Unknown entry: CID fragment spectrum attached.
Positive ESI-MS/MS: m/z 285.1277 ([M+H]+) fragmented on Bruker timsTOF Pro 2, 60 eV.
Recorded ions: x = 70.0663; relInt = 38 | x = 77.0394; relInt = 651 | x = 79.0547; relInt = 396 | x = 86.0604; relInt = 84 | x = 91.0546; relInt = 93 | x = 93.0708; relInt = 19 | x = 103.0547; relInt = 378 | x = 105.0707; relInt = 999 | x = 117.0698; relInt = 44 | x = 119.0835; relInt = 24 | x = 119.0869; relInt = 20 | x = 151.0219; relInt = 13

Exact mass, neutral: 284.1195. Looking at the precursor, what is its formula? C13H21N2O3S+. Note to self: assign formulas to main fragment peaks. 105.0707 C8H9+; 103.0547 C8H7+; 91.0546 C7H7+; 86.0604 C4H8NO+; 77.0394 C6H5+; 70.0663 C4H8N+. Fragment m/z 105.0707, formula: C8H9+. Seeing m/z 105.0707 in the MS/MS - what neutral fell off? C5H12N2O3S. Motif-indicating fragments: 77.0394 = phenyl. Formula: C13H20N2O3S. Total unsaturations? 5. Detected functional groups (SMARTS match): amide, tertiary amine, benzene ring. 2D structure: Cc1ccc(C)c(S(=O)(=O)CCN(C)CC(N)=O)c1.
